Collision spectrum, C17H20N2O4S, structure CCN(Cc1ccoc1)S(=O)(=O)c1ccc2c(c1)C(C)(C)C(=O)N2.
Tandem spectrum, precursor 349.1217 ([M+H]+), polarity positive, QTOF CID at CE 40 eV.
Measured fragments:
81.034	100	C5H5O+
117.057	3	C8H7N+
131.086	2
132.081	15	C9H10N+
146.060	2	C9H8NO+
160.076	8	C10H10NO+
161.084	6	C10H11NO+
176.071	14
224.039	4	C10H10NO3S+
